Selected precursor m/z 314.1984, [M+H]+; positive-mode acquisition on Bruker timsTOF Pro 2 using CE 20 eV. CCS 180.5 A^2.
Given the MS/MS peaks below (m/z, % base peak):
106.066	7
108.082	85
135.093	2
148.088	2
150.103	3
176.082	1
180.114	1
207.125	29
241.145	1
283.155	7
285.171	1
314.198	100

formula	C17H23N5O
smiles	CNC(=O)C1CN(Cc2cncc(C)c2)CC1c1cnn(C)c1
